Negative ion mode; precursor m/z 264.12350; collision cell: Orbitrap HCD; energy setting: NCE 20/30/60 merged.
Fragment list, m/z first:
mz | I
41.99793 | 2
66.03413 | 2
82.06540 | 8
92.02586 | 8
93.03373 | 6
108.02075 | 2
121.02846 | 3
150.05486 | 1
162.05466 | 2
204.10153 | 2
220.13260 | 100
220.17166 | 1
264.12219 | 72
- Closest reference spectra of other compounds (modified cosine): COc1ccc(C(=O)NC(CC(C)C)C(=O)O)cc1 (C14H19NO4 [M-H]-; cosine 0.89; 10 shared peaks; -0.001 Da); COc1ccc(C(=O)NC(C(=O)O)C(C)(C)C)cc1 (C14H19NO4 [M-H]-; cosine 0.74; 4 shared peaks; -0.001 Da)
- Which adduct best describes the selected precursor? [M-H]-
- Neutral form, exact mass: 265.1314
- What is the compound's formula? C14H19NO4
- Detected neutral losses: CO2 (carbon dioxide) to 220.13260
- So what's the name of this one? N-(3-methoxybenzoyl)leucine
- Compound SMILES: COc1cccc(C(=O)NC(CC(C)C)C(=O)O)c1
